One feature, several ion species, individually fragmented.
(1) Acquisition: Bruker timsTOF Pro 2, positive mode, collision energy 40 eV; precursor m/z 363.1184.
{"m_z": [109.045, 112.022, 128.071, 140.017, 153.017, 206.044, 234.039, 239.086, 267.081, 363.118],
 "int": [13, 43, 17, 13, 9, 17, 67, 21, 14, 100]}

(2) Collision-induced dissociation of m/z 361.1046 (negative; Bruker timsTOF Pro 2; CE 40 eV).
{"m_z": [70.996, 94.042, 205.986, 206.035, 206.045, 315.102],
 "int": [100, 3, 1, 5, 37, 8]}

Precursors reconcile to 362.1111 from 363.1184 as [M+H]+, 362.1119 from 361.1046 as [M-H]-.
Formula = C18H19FN2O3S
Fragments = from the [M-H]- precursor, 206.045 C11H9FNS-
Smiles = Cc1nc(Cc2ccc(F)cc2)sc1C(=O)N1CCC(C)(C(=O)O)C1
